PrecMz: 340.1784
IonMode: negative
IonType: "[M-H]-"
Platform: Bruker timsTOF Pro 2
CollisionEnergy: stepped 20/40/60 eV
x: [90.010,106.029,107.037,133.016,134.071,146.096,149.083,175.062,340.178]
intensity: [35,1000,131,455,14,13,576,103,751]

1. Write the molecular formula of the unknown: C18H23N5O2
2. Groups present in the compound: alcohol; nitrile; urea; benzene ring; pyrazole
3. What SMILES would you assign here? Cc1ccc(CN(CCO)C(=O)Nc2nn(C(C)C)cc2C#N)cc1
